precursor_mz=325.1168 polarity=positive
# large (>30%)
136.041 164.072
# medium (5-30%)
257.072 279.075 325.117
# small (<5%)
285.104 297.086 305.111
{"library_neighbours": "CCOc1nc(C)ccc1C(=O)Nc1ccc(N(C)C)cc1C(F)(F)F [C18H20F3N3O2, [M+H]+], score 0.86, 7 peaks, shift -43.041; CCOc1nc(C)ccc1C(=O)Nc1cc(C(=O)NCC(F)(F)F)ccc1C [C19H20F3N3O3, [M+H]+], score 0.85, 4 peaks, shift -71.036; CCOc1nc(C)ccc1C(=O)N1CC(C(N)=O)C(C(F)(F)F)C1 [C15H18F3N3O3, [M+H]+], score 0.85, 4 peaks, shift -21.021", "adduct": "[M+H]+", "neutral_mass": "324.1086", "candidate_formulas": "C16H15F3N2O2 (+3.0 ppm), C11H21F4O4P (-5.7 ppm), C12H22FN2O3PS (+6.9 ppm), C13H19F3N2O2S (-7.4 ppm), C7H19ClF2N6O4 (-9.0 ppm); 62 CHNOPSFCl formulas within 10 ppm", "formula": "C16H15F3N2O2", "smiles": "CCOc1nc(C)ccc1C(=O)Nc1ccccc1C(F)(F)F", "instrument": "Bruker timsTOF Pro 2", "collision_energy": "20 eV", "ccs": "169.6"}
